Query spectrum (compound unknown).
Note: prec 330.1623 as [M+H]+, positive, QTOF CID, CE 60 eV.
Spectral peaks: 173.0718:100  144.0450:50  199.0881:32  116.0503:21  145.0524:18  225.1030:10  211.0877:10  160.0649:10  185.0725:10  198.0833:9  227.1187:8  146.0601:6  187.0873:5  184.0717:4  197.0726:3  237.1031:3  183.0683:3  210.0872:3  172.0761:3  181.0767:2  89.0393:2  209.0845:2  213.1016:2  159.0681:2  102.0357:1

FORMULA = C18H20FN3O2
NAME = 2-[4-(3-fluoroazetidine-1-carbonyl)piperidin-1-yl]quinolin-8-ol
SMILES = O=C(C1CCN(c2ccc3cccc(O)c3n2)CC1)N1CC(F)C1
